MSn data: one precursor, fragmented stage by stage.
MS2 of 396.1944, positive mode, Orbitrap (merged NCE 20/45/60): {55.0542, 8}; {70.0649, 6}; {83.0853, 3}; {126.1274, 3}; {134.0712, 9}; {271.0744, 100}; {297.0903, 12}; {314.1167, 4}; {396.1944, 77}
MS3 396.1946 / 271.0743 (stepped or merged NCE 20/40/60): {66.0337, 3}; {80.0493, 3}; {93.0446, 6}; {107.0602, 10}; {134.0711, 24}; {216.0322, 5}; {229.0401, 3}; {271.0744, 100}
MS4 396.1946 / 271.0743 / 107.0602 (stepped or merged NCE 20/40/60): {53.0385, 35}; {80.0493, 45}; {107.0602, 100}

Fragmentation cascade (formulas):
C22H27ClN5+, minus C8H15N gives C14H12ClN4+
Q: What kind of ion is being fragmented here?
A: [M+H]+
Q: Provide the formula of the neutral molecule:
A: C22H26ClN5
Q: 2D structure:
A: Clc1ccc(-c2cc3c(N4CCN(C5CCCCC5)CC4)nccn3n2)cc1
